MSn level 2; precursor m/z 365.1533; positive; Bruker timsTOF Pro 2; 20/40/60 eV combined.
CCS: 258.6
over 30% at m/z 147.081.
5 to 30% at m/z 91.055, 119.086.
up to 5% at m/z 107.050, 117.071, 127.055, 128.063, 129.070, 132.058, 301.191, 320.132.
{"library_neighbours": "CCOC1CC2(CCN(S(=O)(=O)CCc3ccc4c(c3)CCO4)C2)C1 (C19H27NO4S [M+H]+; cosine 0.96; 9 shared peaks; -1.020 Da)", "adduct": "[M+H]+", "neutral_mass": "364.1457", "formula": "C18H24N2O4S", "diagnostic_ions": "107.050 = hydroxybenzyl; 91.055 = benzyl/tropylium", "groups": "amide, sulfonamide, benzene ring, pyrrolidine", "smiles": "NC(=O)C1C2CCCC2CN1S(=O)(=O)CCc1ccc2c(c1)CCO2"}
